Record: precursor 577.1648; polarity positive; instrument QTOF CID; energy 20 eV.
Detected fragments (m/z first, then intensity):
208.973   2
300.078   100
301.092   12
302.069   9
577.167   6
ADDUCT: [2M+Na]+
FORMULA: C13H15N3O2S
FRAGMENTS: 300.078 C13H15N3NaO2S+
